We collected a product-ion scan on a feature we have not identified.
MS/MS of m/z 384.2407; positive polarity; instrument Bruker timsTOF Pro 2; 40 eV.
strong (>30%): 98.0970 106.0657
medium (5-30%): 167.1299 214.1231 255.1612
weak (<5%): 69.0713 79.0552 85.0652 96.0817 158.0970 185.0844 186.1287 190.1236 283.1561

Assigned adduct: [M+H]+. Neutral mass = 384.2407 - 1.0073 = 383.2334 Da.
Accurate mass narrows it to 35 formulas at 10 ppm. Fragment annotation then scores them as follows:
C19H34N3O3P -0.9 ppm, 98%
C20H34ClN3O2 -1.4 ppm, 95%
C21H29N5O2 +3.4 ppm, 100%
C16H27F2N9 -6.1 ppm, 95%
C19H28F3N5 +9.8 ppm, 96%
Fragment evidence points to C21H29N5O2; deviation +3.4 ppm, 10 rings plus double bonds.
Product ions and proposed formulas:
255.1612 C15H19N4+, loss of C6H11NO2
214.1231 C14H16NO+, loss of C7H14N4O
190.1236 C12H16NO+, loss of C9H14N4O
167.1299 C8H15N4+, loss of C13H15NO2
106.0657 C7H8N+, loss of C14H22N4O2
98.0970 C6H12N+, loss of C15H18N4O2
79.0552 C6H7+, loss of C15H23N5O2
Rough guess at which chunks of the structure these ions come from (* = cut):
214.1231 *CC1CCN(C(=O)C(*)c2ccccc2)CC1
190.1236 *C(NC(=O)CC(C)C)c1ccccc1
167.1299 *N1CCC(Cn2ccnn2)CC1
106.0657 *NC(*)c1ccccc1
The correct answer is 3-methyl-N-(2-oxo-1-phenyl-2-{4-[(1H-1,2,3-triazol-1-yl)methyl]piperidin-1-yl}ethyl)butanamide, C21H29N5O2, SMILES CC(C)CC(=O)NC(C(=O)N1CCC(Cn2ccnn2)CC1)c1ccccc1.
